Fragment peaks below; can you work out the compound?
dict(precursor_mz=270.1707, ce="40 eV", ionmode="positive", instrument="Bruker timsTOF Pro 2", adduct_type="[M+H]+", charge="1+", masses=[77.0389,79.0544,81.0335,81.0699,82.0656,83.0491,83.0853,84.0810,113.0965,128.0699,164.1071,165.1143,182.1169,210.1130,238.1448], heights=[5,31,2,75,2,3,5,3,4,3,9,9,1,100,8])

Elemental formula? C14H23NO4. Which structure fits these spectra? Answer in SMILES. COCCC1(C(=O)N2CCC(C)(C(=O)O)C2)CCC1. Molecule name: 1-[1-(2-methoxyethyl)cyclobutanecarbonyl]-3-methylpyrrolidine-3-carboxylic acid.
